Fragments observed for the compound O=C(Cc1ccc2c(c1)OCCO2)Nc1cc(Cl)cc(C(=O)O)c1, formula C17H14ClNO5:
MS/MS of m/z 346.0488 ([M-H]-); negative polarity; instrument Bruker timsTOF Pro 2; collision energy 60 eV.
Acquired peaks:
STRONG: 123.0448,121.0292,93.0346 | MEDIUM: 208.0422,150.0393,134.0097,122.0379,119.0497,105.0317 | WEAK: 247.0966,247.0874,77.0383
CCS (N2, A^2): 171.8
